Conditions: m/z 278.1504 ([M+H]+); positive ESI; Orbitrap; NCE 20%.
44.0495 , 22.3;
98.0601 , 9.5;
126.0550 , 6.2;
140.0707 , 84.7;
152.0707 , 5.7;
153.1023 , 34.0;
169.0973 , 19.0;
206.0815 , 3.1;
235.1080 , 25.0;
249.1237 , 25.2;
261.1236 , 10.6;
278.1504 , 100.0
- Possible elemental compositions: C14H19N3O3 (+1.7 ppm), C11H20FN3O4 (-2.4 ppm), C12H24NO4P (-4.2 ppm), C9H20ClN7O (+4.8 ppm), C13H24ClNO3 (-4.9 ppm); 6 CHNOPSFCl formulas within 5 ppm
- Formula: C14H19N3O3
- Annotation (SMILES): NCCOc1ccc(NC(=O)C2CCC(=O)NC2)cc1
